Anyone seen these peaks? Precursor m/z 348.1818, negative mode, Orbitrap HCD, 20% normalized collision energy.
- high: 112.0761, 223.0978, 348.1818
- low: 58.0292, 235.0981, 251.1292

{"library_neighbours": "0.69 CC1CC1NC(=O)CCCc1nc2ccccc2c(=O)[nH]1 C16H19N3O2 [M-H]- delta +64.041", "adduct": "[M-H]-", "neutral_mass": "349.1903", "candidate_formulas": "C17H29F2NO2S (+1.1 ppm), C20H23N5O (-3.4 ppm), C13H28N5O4P (+3.4 ppm); 16 CHNOPSFCl formulas within 5 ppm", "formula": "C20H23N5O", "groups": "amide; benzene ring; imidazole", "smiles": "Cc1ccc(-c2nc3cnccn3c2NCCC(=O)NCC2CC2)cc1", "name": "N-(CYCLOPROPYLMETHYL)-3-{[2-(4-METHYLPHENYL)IMIDAZO[1,2-A]PYRAZIN-3-YL]AMINO}PROPANAMIDE"}
